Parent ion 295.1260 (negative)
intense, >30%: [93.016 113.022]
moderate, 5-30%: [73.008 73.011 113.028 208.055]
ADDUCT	[M-H]-
CANDIDATE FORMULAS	C9H20N4O7 (+0.3 ppm), C15H18F2N2O2 (-1.2 ppm), C12H25ClN2O2S (+2.5 ppm), C11H25N2O3PS (+3.1 ppm), C8H18F2N8S (-3.5 ppm); 27 CHNOPSFCl formulas within 10 ppm
FORMULA	C15H18F2N2O2
SMILES	O=C(NC(c1cc(F)ccc1F)C1CC1)N1CCOCC1
NAME	N-[cyclopropyl(2,5-difluorophenyl)methyl]morpholine-4-carboxamide
INSTRUMENT	Bruker timsTOF Pro 2
COLLISION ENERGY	40 eV
CCS	168.3
